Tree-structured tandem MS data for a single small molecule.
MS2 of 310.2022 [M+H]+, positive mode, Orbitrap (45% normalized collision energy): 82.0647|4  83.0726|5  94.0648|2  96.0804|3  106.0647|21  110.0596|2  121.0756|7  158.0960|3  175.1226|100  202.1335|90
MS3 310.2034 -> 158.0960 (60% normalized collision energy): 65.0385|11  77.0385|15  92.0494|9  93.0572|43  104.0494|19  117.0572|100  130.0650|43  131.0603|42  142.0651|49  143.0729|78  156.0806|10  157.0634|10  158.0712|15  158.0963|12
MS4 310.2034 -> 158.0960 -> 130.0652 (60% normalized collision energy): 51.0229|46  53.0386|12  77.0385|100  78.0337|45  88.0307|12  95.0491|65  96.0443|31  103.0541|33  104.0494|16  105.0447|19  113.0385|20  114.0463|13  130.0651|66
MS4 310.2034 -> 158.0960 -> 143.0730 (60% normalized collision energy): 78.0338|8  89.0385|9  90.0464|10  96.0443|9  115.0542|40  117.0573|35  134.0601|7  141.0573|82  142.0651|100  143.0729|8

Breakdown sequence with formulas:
C18H24N5+ -(C7H12N4)-> C11H12N+ -(C2H4)-> C9H8N+
C18H24N5+ -(C7H12N4)-> C11H12N+ -(CH3)-> C10H9N+
FORMULA	C18H23N5
SMILES	c1ccc(CN2CCCC(Nc3ncnc4c3CCC4)C2)nc1
NAME	N-{5H,6H,7H-CYCLOPENTA[D]PYRIMIDIN-4-YL}-1-[(PYRIDIN-2-YL)METHYL]PIPERIDIN-3-AMINE
